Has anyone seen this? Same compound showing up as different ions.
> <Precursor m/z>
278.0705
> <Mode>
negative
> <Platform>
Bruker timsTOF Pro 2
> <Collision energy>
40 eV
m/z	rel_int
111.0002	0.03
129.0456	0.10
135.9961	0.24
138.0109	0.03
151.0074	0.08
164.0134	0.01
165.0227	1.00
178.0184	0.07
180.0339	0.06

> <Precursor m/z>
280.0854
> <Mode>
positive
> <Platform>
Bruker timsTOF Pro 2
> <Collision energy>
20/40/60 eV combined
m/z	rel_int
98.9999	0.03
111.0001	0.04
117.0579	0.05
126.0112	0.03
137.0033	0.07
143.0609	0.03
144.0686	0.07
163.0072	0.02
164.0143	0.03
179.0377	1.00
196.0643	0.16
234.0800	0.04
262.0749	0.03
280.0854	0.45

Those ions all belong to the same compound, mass 279.0778 from 278.0705 as [M-H]-, 279.0781 from 280.0854 as [M+H]+.
1. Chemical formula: C13H14ClN3O2
2. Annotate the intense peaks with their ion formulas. from the [M+H]+ precursor, 234.0800 C12H13ClN3+, 196.0643 C9H11ClN3+, 179.0377 C9H8ClN2+, 144.0686 C9H8N2+, 143.0609 C9H7N2+
3. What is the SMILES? Cn1c(CNC(=O)C2(O)CC2)nc2cc(Cl)ccc21
